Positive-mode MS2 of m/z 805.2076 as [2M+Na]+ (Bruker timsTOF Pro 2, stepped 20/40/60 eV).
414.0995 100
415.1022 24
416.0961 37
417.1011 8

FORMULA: C19H19ClFN3O3
